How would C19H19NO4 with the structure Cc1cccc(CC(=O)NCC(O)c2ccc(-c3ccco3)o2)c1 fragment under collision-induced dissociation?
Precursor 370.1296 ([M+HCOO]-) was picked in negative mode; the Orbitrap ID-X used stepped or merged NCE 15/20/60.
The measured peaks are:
m=324.125 h=12; m=190.087 h=13; m=84.008 h=3; m=44.998 h=100.
